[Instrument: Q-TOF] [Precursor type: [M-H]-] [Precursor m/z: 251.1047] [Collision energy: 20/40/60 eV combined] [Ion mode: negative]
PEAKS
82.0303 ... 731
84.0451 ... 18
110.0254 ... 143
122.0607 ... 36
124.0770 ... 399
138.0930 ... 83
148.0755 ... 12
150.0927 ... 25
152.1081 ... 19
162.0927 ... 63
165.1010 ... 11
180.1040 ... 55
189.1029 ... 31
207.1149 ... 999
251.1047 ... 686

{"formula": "C12H16N2O4", "smiles": "Cc1ncoc1C(=O)N1CCCC(C)C1C(=O)O", "name": "3-methyl-1-(4-methyl-1,3-oxazole-5-carbonyl)piperidine-2-carboxylic acid"}
